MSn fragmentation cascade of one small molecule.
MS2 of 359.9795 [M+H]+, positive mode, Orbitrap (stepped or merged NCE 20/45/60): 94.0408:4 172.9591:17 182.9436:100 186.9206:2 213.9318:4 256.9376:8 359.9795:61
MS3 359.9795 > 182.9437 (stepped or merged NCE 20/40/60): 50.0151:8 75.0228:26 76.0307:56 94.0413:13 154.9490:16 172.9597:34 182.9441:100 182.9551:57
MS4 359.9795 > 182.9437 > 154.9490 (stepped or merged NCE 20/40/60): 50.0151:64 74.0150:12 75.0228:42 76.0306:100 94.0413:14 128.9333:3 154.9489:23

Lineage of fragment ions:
C15H11BrN3OS+ -(C8H7N3S)-> C7H4BrO+ -(CO)-> C6H4Br+
1. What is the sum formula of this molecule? C15H10BrN3OS
2. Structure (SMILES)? O=C(Nc1nc(-c2ccccc2)ns1)c1cccc(Br)c1
3. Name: 3-bromo-N-(3-phenyl-1,2,4-thiadiazol-5-yl)benzamide
